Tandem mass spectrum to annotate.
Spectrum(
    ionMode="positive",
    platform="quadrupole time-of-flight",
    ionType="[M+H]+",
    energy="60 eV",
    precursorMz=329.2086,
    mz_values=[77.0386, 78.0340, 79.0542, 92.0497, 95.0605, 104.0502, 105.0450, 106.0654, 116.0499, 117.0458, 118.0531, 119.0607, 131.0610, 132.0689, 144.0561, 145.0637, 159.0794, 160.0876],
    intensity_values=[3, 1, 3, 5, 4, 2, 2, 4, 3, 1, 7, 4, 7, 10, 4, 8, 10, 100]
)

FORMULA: C17H24N6O
SMILES: n1c(C)c2cc(CN3CCCC(N4CCNC4=O)C3)cnc2n1C
